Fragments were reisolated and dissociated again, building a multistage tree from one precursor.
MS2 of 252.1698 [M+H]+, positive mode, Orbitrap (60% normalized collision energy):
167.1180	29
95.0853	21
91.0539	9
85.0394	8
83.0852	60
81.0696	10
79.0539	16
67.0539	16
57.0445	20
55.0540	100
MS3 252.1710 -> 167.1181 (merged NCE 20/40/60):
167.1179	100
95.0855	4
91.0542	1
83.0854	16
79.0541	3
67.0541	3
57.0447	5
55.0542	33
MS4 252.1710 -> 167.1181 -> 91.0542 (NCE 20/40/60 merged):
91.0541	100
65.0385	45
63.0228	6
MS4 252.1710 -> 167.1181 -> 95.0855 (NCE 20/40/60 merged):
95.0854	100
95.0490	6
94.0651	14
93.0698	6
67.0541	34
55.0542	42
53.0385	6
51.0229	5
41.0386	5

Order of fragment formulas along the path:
C13H22N3O2+ -(C4H7NO)-> C9H15N2O+
FORMULA	C13H21N3O2
SMILES	CC(C)NC(=O)Nc1cc(C2(C)CCCC2)on1
